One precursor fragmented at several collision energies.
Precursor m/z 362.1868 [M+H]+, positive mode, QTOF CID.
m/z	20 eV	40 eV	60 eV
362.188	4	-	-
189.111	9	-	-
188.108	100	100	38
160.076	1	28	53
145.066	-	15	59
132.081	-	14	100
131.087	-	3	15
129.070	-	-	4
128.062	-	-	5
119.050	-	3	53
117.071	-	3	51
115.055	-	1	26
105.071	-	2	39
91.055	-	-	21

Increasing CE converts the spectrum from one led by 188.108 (C12H14NO+) to one led by 132.081 (C9H10N+).
Fragments: 188.108 C12H14NO+; 160.076 C10H10NO+; 145.066 C10H9O+; 132.081 C9H10N+; 131.087 C10H11+; 119.050 C8H7O+; 117.071 C9H9+; 115.055 C9H7+
Formula: C22H23N3O2
Smiles: CCc1ccc(-c2noc(CN3CCC4(C3)OCc3ccccc34)n2)cc1
